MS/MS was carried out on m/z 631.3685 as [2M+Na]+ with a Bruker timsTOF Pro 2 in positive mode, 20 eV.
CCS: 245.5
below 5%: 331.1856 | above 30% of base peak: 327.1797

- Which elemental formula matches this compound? C16H24N4O2
- Fragmentation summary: 327.1797 C16H24N4NaO2+
